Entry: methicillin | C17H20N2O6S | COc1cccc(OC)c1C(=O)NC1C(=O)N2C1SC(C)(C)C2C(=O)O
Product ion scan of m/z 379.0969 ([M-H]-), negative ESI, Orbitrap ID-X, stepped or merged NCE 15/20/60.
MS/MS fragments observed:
short (below 5%): 191.0037; 301.1182 [C16H17N2O4-]; 335.1058 [C16H19N2O4S-]
medium (5-30%): 99.9856 [C3H2NOS-]; 108.0210 [C6H4O2-]; 223.0297
tall (above 30% of base peak): 72.9985 [C2H3NS-]; 238.0532 [C11H12NO3S-]
